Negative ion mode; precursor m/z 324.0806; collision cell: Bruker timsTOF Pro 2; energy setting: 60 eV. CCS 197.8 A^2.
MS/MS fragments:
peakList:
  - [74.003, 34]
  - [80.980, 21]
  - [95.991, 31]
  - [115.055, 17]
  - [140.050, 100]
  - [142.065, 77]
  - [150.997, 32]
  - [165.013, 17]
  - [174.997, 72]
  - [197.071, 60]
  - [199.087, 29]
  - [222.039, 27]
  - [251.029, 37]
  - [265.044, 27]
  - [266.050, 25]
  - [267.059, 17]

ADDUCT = [M-H]-
FORMULA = C17H15N3O2S
SMILES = CNC(=O)c1ccc(C=C(C)c2nc3sccc3c(=O)[nH]2)cc1
